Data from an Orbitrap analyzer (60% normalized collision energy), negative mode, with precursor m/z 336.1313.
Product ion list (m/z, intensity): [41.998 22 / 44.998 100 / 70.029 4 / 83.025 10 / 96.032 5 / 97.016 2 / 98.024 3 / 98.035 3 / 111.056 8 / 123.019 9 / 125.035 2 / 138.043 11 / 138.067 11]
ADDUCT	[M+HCOO]-
NEUTRAL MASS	291.1331
FORMULA	C13H17N5O3
FRAGMENTS	138.067 C6H8N3O-, 123.019 C5H3N2O2-, 111.056 C5H7N2O-, 98.035 C3H4N3O-, 41.998 CNO-
GROUPS	amide
SMILES	Cc1onc(C)c1NC(=O)Cn1nc2n(c1=O)CCCC2
